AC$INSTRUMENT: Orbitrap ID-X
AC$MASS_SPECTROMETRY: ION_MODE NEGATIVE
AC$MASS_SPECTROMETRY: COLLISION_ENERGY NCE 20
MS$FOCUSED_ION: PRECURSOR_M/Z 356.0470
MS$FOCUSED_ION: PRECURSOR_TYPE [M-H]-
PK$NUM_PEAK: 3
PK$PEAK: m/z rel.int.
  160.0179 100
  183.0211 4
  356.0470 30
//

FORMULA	C14H16ClN3O4S
FRAGMENTS	183.0211 C9H8ClO2-; 160.0179 C4H6N3O2S-
SMILES	Cn1cc(S(=O)(=O)NCC(Cc2cccc(Cl)c2)C(=O)O)cn1
